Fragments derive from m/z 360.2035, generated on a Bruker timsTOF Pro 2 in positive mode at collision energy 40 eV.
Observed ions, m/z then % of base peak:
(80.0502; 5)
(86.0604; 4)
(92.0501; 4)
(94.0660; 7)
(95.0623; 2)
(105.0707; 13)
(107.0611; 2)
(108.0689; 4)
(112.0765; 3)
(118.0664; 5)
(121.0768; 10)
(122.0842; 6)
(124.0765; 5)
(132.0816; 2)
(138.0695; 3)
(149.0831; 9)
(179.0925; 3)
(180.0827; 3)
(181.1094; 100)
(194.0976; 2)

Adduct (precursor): [M+H]+. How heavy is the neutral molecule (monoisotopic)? 359.1957. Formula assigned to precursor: C18H26N5O3+. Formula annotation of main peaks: 181.1094 C8H13N4O+, 121.0768 C7H9N2+, 105.0707 C8H9+. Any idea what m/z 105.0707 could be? C8H9+. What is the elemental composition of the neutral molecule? C18H25N5O3. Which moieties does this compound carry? amide; methoxy; tertiary amine; benzene ring; pyrrolidine. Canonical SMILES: COCc1ccccc1CNC(=O)CN1CC(OC)C(c2c[nH]nn2)C1. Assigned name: 2-[(3S,4S)-3-methoxy-4-(1H-1,2,3-triazol-4-yl)pyrrolidin-1-yl]-N-{[2-(methoxymethyl)phenyl]methyl}acetamide.
